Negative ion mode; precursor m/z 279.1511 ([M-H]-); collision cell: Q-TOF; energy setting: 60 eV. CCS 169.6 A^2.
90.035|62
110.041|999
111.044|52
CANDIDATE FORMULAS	C15H21FN2O2 (-1.2 ppm), C10H22ClFN6 (+1.9 ppm), C18H20N2O (+2.9 ppm), C15H24N2OS (-9.1 ppm); 14 CHNOPSFCl formulas within 10 ppm
FORMULA	C15H21FN2O2
FRAGMENTS	110.041 C6H5FN-; 90.035 C6H4N-
NAME	1-(2-fluorophenyl)-N-(1-hydroxy-2-methylpropan-2-yl)pyrrolidine-3-carboxamide
SMILES	CC(C)(CO)NC(=O)C1CCN(c2ccccc2F)C1
